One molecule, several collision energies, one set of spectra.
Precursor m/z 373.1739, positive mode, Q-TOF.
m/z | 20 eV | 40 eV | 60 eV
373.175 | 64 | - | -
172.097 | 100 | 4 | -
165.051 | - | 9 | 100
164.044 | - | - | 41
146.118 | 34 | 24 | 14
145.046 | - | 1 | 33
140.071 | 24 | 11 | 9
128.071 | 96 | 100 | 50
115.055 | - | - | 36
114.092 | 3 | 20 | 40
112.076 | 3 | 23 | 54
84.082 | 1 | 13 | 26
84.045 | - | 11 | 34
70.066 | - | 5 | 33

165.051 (C10H7F2+) becomes the base peak at high energy, while 172.097 (C8H14NO3+) holds that role at low energy.
Fragmented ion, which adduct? [M+H]+
What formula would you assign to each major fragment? 172.097 C8H14NO3+, 165.051 C10H7F2+, 164.044 C10H6F2+, 146.118 C7H16NO2+, 128.071 C6H10NO2+, 114.092 C6H12NO+, 112.076 C6H10NO+, 84.082 C5H10N+
What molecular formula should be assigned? C18H23F3N2O3
What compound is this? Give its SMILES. COCC1CN(C(=O)NC2CC2c2ccccc2C(F)(F)F)CC(C)O1
